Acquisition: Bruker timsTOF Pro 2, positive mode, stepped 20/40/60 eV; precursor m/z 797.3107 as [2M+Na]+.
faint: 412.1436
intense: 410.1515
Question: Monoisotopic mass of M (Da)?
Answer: 387.1617
Question: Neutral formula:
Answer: C20H25N3O3S
Question: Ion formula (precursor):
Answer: C40H50N6NaO6S2+
Question: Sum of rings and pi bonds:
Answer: 10
